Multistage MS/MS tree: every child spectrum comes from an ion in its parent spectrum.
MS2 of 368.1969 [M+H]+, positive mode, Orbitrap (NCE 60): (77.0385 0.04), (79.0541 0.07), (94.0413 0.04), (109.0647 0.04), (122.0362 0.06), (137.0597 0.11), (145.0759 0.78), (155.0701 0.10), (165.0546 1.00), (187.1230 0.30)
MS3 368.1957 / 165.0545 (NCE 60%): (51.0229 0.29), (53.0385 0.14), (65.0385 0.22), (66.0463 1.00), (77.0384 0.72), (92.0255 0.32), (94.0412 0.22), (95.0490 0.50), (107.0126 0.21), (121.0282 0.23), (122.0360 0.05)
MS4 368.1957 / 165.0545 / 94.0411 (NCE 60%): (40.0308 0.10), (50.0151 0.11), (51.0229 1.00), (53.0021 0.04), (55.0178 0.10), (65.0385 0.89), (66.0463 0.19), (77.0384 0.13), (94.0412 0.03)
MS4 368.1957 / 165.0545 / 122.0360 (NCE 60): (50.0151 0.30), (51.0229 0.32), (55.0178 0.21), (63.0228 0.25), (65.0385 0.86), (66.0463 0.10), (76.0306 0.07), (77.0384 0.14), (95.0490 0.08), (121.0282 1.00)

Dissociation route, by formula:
C21H26N3O3+, minus C12H17N3 gives C9H9O3+, minus C3H3O2 gives C6H6O+
C21H26N3O3+, minus C12H17N3 gives C9H9O3+, minus C2H3O gives C7H6O2+
1. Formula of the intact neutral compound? C21H25N3O3
2. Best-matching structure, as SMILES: CCCn1c(C(C)NC(=O)c2ccc(OC)c(OC)c2)nc2ccccc21
